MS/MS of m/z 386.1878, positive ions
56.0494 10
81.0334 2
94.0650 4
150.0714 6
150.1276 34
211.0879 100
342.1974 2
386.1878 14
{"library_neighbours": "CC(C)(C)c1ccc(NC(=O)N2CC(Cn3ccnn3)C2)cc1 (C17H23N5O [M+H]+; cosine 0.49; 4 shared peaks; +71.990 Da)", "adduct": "[M+H]+", "neutral_mass": "385.1802", "candidate_formulas": "C15H32ClN3O4S (+0.8 ppm), C21H24FN3O3 (+0.9 ppm), C15H30Cl2FN5O (-1.6 ppm), C20H29ClFNO3 (-3.8 ppm); 37 CHNOPSFCl formulas within 5 ppm", "formula": "C21H24FN3O3", "fragments": "211.0879 C10H12FN2O2+, 150.1276 C10H16N+, 56.0494 C3H6N+", "groups": "urea; carbamate; benzene ring; aryl fluoride", "smiles": "CC(C)(C)c1ccc(NC(=O)NCC2CN(c3ccc(F)cc3)C(=O)O2)cc1", "instrument": "Orbitrap ID-X", "collision_energy": "NCE 20"}
